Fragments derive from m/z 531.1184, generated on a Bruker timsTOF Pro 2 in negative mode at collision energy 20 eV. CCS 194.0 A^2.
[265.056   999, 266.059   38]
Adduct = [2M-H]-
Formula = C8H9F3N4O3
Fragments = 265.056 C8H8F3N4O3-
Smiles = Cn1cc(C(=O)NC(CC(=O)O)C(F)(F)F)nn1
Name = 4,4,4-trifluoro-3-[(1-methyl-1H-1,2,3-triazol-4-yl)formamido]butanoic acid
